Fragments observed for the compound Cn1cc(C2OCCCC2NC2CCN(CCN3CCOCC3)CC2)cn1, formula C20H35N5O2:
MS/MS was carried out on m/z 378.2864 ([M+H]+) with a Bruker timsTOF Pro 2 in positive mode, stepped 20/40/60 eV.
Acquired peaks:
mz,intensity
112.1126,18
114.0918,38
165.1032,17
197.1658,11
222.1609,5
291.2190,35
378.2871,100
